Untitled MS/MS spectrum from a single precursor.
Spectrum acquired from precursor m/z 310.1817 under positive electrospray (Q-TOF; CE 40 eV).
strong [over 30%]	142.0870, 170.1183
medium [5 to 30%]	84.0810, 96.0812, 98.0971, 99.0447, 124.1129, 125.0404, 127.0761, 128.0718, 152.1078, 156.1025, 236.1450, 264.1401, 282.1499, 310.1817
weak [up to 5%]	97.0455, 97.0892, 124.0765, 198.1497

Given [M+H]+, one obtains M = 310.1817 - 1.0073 = 309.1744 Da.
10 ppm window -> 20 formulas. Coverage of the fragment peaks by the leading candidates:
C17H24FNO3 +1.3 ppm, 100%
C11H25FN5O2P +4.6 ppm, 95%
C20H23NO2 +5.0 ppm, 94%
C10H21F2N7O2 +6.3 ppm, 95%
Given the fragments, C17H24FNO3 is the most plausible formula (+1.3 ppm; RDBE 6).
The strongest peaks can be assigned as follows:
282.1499 C15H21FNO3+, loss of ethylene (C2H4)
236.1450 C14H19FNO+, loss of C3H6O2
170.1183 C9H16NO2+, loss of C8H9FO
142.0870 C7H12NO2+, loss of C10H13FO
125.0404 C7H6FO+, loss of C10H19NO2
124.1129 C8H14N+, loss of C9H11FO3
98.0971 C6H12N+, loss of C11H13FO3
Which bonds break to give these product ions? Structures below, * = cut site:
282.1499 *OC(=O)C1CCCN(CCCOc2ccccc2F)C1
236.1450 *C1CCCN(CCCOc2ccccc2F)C1
170.1183 *CN1CCCC(C(=O)OCC)C1
125.0404 *COc1ccccc1F
Hit: ethyl 1-[3-(2-fluorophenoxy)propyl]piperidine-3-carboxylate, C17H24FNO3, CCOC(=O)C1CCCN(CCCOc2ccccc2F)C1
